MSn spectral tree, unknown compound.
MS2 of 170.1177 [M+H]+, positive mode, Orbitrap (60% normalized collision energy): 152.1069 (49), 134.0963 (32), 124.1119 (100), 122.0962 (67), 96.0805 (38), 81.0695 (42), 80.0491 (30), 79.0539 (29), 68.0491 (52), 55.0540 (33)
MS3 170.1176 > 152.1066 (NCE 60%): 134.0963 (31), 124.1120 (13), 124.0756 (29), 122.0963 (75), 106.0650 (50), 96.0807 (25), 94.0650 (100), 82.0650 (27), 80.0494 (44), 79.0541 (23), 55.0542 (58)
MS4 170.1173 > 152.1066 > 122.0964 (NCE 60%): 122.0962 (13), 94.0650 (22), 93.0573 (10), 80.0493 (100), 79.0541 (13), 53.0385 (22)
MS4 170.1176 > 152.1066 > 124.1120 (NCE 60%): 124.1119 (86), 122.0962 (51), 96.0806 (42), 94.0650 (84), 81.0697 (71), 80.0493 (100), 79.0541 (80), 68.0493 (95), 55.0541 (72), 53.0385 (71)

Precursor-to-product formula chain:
C9H16NO2+ -(H2O)-> C9H14NO+ -(CH2O)-> C8H12N+
C9H16NO2+ -(H2O)-> C9H14NO+ -(CO)-> C8H14N+
1. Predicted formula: C9H15NO2
2. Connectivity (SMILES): O=C(O)C1CC2CCCCN2C1
